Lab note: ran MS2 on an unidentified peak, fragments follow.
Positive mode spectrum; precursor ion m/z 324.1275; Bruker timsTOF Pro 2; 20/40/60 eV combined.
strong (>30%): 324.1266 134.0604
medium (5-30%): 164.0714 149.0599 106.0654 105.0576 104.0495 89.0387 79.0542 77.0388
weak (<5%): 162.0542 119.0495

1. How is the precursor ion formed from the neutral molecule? [M+H-CH3OH]+
2. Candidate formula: C17H25NO5S
3. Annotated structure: COC(=O)c1cc(CNS(=O)(=O)CC2CCCCC2)ccc1OC
4. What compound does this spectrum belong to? methyl 5-[(cyclohexylmethanesulfonamido)methyl]-2-methoxybenzoate
